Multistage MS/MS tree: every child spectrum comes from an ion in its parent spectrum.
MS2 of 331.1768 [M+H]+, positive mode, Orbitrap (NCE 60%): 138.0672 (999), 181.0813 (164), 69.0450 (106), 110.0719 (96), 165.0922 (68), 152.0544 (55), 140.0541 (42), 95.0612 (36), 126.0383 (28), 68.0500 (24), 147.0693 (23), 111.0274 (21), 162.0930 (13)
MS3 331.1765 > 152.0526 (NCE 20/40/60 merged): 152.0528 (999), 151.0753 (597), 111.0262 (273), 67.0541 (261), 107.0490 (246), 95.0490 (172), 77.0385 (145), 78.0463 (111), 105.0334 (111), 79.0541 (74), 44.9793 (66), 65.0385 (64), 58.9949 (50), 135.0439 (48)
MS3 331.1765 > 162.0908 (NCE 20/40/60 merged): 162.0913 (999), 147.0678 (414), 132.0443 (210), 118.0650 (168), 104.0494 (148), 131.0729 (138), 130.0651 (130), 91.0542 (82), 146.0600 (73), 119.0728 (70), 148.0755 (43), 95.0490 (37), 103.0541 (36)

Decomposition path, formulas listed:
C17H23N4O3+ -(C7H11N3O2)-> C10H12NO+
Q: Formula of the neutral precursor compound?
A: C17H22N4O3
Q: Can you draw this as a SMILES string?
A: COc1cc2c(cc1OC)CN(C(=O)Nc1cc(C)nn1C)CC2
Q: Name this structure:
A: N-(1,3-dimethyl-1H-pyrazol-5-yl)-6,7-dimethoxy-1,2,3,4-tetrahydroisoquinoline-2-carboxamide
